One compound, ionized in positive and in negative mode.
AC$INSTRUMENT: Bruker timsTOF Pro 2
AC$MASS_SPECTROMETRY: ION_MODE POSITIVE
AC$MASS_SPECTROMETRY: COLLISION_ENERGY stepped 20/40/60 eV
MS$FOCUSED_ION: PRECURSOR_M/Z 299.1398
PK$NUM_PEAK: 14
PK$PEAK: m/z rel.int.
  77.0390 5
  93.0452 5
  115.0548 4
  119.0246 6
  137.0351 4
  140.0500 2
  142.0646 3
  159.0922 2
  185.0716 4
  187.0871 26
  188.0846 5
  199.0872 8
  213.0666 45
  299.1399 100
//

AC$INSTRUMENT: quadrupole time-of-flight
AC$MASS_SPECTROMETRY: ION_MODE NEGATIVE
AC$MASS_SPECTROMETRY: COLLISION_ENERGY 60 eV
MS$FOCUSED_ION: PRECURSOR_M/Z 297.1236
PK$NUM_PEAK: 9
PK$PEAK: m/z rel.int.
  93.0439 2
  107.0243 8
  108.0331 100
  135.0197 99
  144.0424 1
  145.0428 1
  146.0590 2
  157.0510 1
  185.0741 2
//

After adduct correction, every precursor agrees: 298.1325 from 299.1398 as [M+H]+; 298.1309 from 297.1236 as [M-H]-.
Which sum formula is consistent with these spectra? C17H18N2O3
Write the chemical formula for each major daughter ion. from the [M-H]- precursor, 135.0197 C6H3N2O2-; 108.0331 C5H4N2O-; 107.0243 C5H3N2O-
Deduced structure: O=C(Nc1ccc(Oc2ccccc2)nc1)C1CCCOC1
